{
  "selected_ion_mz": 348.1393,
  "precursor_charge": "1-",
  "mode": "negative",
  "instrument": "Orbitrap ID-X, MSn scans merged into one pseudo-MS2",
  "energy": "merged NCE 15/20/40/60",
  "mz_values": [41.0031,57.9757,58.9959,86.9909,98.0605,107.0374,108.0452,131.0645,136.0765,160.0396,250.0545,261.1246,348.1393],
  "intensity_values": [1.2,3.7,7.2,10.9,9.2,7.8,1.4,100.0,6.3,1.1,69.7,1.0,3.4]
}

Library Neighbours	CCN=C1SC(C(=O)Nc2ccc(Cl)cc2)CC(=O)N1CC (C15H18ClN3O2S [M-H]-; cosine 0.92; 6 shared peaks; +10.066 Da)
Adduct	[M-H]-
Candidate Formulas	C12H26F2NO6P (0.0 ppm), C13H26ClF2NO5 (-0.5 ppm), C12H26F3N3OS2 (-1.0 ppm), C17H23N3O3S (+1.6 ppm); 31 CHNOPSFCl formulas within 5 ppm
Formula	C17H23N3O3S
Precursor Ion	C17H22N3O3S-
Fragments	250.0545 C12H12NO3S-, 131.0645 C5H11N2S-, 107.0374 C6H5NO-, 98.0605 C5H8NO-, 86.9909 C3H3OS-
Smiles	O=C1CC(C(=O)Nc2cccc(OCC)c2)SC(=NCC)N1CC
